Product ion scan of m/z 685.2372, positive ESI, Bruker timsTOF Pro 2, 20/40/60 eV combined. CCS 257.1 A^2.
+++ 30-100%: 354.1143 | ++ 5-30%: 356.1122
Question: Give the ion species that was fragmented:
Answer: [2M+Na]+
Question: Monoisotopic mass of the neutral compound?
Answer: 331.1242
Question: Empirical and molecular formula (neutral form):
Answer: C18H21NO3S
